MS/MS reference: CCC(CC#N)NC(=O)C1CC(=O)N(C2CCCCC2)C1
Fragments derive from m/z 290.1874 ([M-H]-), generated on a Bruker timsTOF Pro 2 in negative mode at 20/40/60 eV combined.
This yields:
Dominant (over 30%):
98.0253 [C4H4NO2-], 192.1041 [C11H14NO2-], 209.1297 [C11H17N2O2-], 249.1615 [C14H21N2O2-], 290.1879 [C16H24N3O2-]
Intermediate (5 to 30%):
82.0304 [C4H4NO-], 138.0568 [C7H8NO2-]
Minor (up to 5%):
194.1183 [C11H16NO2-]
